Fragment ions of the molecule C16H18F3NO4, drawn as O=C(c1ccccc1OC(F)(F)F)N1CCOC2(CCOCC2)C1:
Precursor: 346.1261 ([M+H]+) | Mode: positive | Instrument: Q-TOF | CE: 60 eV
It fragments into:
74.0156 7
75.0235 16
95.0298 100
123.0249 60
189.0166 18
